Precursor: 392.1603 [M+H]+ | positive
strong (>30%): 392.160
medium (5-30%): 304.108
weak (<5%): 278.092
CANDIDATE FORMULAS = C14H22F5N3O4 (-0.1 ppm), C22H21N3O4 (-0.5 ppm), C14H25N5O6S (+1.2 ppm); 55 CHNOPSFCl formulas within 5 ppm
FORMULA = C22H21N3O4
PRECURSOR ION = C22H22N3O4+
CLASS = Organoheterocyclic compounds > Diazanaphthalenes > Benzodiazines
GROUPS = aniline nitrogen; benzene ring; pyrimidine; alkyne
SMILES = c12cc3ncnc(Nc4cccc(C#C)c4)c3cc1OCCOCCOCCO2
NAME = Icotinib
INSTRUMENT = Orbitrap ID-X
COLLISION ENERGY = NCE 20
